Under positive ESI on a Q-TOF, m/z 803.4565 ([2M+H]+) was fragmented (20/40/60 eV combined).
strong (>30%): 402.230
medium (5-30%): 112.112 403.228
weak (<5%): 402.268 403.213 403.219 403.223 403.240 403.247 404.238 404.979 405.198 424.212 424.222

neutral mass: 401.2227
formula: C21H28FN5O2
smiles: CCCn1cc(C(=O)Nc2cc(NC(=O)CN3CCCCC3C)ccc2F)cn1
name: N-{2-fluoro-5-[2-(2-methylpiperidin-1-yl)acetamido]phenyl}-1-propyl-1H-pyrazole-4-carboxamide
